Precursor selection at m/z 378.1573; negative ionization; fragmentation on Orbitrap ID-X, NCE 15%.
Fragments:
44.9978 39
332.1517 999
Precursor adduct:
[M+HCOO]-
Formula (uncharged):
C19H19N5O
Note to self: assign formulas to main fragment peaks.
332.1517 C19H18N5O-
Which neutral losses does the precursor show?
CH2O2 (formic acid from the adduct) to 332.1517
Annotated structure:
c1nc(N2CCCC2)ccc1C(=O)Nc1cccc(-c2ccn[nH]2)c1
